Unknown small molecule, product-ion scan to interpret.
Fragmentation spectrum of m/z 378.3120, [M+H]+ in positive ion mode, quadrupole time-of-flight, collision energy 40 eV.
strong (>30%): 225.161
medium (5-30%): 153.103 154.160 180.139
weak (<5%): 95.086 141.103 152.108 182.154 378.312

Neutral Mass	377.3042
Formula	C22H39N3O2
Smiles	O=C(NCC1CCN(C2CCOCC2)CC1)N1CCC2(CCCCC2)CC1
